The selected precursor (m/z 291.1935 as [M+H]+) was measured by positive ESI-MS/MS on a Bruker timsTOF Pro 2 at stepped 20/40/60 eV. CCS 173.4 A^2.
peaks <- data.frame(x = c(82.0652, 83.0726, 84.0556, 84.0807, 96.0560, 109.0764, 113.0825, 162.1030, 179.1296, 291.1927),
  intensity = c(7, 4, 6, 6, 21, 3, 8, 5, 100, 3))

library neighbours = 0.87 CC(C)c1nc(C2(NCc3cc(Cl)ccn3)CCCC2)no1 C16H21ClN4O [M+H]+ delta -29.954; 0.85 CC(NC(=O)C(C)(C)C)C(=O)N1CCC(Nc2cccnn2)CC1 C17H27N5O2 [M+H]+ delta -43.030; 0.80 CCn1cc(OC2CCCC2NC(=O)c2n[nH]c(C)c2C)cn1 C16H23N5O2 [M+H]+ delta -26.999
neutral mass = 290.1855
formula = C14H22N6O
rdbe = 7
name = N-[(3-methyl-1H-1,2,4-triazol-5-yl)methyl]-1-[5-(propan-2-yl)-1,2,4-oxadiazol-3-yl]cyclopentan-1-amine
smiles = C1(NCc2nc(C)n[nH]2)(c2noc(C(C)C)n2)CCCC1
